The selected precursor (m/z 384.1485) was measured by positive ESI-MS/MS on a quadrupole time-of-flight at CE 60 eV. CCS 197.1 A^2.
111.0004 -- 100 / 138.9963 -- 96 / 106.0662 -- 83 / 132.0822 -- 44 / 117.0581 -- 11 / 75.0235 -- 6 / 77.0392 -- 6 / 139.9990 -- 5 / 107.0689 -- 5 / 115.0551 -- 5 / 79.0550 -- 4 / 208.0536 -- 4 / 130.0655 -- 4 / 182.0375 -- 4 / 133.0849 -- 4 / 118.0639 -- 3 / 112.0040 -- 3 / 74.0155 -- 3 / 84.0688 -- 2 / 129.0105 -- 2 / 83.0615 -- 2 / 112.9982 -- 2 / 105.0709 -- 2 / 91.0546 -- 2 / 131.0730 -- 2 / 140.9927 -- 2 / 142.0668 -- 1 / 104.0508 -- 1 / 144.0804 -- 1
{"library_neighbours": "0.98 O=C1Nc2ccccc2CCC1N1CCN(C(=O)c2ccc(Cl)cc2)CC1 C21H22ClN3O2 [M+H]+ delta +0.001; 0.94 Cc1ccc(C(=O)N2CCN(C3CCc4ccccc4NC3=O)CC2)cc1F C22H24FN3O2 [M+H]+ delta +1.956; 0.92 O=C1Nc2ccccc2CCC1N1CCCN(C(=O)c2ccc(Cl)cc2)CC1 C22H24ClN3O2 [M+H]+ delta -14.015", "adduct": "[M+H]+", "formula": "C21H22ClN3O2", "fragments": "138.9963 C7H4ClO+; 111.0004 C6H4Cl+; 106.0662 C7H8N+", "smiles": "O=C1Nc2ccccc2CCC1N1CCN(C(=O)c2cccc(Cl)c2)CC1"}
